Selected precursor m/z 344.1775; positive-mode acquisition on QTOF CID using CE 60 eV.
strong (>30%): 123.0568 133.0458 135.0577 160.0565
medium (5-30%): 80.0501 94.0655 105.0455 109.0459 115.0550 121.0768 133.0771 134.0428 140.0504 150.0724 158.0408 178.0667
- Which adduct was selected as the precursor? [M+H]+
- From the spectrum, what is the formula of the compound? C19H22FN3O2
- SMILES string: CC1Cc2c(nn(C)c2C(=O)N2CCc3cccc(F)c3C2)C(C)O1
